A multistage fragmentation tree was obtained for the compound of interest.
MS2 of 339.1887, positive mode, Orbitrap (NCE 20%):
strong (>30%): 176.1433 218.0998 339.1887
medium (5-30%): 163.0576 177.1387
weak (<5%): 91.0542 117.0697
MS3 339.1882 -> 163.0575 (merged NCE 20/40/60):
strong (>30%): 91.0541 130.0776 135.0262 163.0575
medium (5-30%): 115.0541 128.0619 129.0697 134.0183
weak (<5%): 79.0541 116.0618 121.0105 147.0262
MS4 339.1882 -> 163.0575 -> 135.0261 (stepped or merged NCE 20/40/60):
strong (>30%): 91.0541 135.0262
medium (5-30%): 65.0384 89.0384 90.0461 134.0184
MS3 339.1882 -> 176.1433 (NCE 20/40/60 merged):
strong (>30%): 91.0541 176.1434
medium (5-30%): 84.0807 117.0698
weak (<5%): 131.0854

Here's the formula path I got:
C21H27N2S+ -(C9H9NS)-> C12H18N+
{"adduct": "[M+H]+", "formula": "C21H26N2S", "smiles": "Cc1cc(C)cc(NC(=S)N2CCC(Cc3ccccc3)CC2)c1", "name": "4-benzyl-N-(3,5-dimethylphenyl)piperidine-1-carbothioamide"}
